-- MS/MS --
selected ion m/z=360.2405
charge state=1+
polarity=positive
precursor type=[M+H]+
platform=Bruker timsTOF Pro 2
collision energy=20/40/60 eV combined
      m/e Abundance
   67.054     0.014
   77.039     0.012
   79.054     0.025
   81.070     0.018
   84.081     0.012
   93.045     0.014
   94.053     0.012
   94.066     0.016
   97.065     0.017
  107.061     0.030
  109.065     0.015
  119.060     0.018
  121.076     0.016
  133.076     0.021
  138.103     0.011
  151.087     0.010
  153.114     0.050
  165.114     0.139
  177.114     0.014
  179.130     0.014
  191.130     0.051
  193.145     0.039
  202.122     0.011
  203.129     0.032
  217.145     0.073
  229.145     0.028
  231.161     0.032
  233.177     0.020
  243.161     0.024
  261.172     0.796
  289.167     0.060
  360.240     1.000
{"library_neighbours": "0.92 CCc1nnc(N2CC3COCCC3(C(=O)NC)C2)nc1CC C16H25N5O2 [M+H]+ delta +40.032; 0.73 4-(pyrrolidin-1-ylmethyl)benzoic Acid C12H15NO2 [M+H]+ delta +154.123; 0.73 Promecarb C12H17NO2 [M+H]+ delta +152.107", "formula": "C19H29N5O2", "fragments": "261.172 C14H21N4O+, 217.145 C12H17N4+, 165.114 C8H13N4+", "smiles": "CCc1nnc(N2CC3COCCC3(C(=O)N3CCCC3)C2)nc1CC"}
